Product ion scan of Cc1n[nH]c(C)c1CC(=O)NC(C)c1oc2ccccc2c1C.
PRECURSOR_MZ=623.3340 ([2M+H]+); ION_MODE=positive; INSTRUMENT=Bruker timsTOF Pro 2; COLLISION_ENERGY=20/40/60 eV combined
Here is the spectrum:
moz = 312.172 rel = 999 / moz = 159.081 rel = 129 / moz = 154.098 rel = 41 / moz = 109.077 rel = 34
